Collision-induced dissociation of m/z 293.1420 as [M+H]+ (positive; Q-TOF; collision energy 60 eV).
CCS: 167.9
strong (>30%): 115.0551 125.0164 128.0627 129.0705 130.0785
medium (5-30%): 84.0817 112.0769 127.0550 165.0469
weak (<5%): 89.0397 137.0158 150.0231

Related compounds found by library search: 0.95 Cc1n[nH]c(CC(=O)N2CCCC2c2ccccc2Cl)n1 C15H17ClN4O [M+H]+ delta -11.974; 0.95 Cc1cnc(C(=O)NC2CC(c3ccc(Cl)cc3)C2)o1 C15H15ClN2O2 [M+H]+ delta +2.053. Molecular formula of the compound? C16H21ClN2O. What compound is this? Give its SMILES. NC1CCC(C(=O)N2CCCC2c2ccccc2Cl)C1. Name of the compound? 3-[2-(2-chlorophenyl)pyrrolidine-1-carbonyl]cyclopentan-1-amine.
